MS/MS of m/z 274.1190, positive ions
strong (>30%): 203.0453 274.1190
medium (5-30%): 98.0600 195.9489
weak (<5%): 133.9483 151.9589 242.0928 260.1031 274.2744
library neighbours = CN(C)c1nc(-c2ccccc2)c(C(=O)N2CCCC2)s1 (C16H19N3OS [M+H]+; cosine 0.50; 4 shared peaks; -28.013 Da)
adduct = [M+H]+
candidate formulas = C14H15N3O3 (+1.4 ppm), C11H16FN3O4 (-2.8 ppm), C9H16ClN7O (+4.5 ppm); 12 CHNOPSFCl formulas within 5 ppm
formula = C14H15N3O3
fragments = 260.1031 C13H14N3O3+, 203.0453 C10H7N2O3+, 98.0600 C5H8NO+
smiles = COC(=O)c1n[nH]c2ccc(C(=O)N3CCCC3)cc12
instrument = Orbitrap ID-X
collision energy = NCE 20
